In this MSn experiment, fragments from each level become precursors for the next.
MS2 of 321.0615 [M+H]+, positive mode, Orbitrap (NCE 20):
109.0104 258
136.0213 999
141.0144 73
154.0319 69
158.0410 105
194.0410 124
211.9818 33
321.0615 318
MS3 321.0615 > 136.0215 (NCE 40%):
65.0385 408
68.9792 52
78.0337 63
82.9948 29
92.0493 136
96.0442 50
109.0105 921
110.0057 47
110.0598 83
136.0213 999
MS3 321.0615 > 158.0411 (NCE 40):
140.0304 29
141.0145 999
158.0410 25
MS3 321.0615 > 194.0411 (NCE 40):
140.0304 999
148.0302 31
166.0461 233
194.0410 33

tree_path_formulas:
C14H11F2N4OS+ -(C7H5N3S)-> C7H6F2NO+
Q: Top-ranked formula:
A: C14H10F2N4OS
Q: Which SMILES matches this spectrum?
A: O=C(NCc1cn(-c2ccsc2)nn1)c1c(F)cccc1F
